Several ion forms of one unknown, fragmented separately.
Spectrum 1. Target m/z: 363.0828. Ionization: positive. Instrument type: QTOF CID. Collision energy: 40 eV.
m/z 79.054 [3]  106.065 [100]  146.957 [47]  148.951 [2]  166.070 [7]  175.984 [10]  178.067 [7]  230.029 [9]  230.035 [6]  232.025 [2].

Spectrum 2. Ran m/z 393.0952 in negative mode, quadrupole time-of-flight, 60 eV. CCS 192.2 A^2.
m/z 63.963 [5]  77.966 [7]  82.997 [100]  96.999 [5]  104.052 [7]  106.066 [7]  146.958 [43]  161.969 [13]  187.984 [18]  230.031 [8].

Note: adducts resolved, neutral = 394.1017 from 363.0828 as [M+H-CH3OH]+, 394.1025 from 393.0952 as [M-H]-.
1. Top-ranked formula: C18H22N2O4S2
2. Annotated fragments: from the [M-H]- precursor, 230.031 C9H12NO2S2-; 187.984 C6H6NO2S2-; 161.969 C4H4NO2S2-; 146.958 C4H3O2S2-; 82.997 C4H3S-
3. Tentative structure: COCc1ccc(NC(=O)C2CCCN(S(=O)(=O)c3cccs3)C2)cc1
